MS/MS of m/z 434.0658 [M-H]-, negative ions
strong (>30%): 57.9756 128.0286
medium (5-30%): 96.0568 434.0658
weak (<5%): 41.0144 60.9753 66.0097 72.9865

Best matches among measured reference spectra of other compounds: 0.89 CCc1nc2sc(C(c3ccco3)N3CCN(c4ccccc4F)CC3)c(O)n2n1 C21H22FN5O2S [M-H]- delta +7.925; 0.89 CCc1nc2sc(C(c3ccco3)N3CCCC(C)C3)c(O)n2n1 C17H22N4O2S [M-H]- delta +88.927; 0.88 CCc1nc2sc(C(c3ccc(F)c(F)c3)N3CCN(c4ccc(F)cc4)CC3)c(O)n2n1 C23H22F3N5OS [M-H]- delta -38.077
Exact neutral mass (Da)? 435.0728
Neutral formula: C18H22BrN5OS
Neutral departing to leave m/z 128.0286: C14H15BrN2O
Structure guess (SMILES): C1CN(C(c2cccc(Br)c2)c2sc3nc(CC)nn3c2O)CCN1C
Which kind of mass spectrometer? Orbitrap ID-X, MSn scans merged into one pseudo-MS2
Energy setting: merged NCE 20/30/40/60
